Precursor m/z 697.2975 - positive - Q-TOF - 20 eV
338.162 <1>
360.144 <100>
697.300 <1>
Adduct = [2M+Na]+
Formula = C18H19N5O2
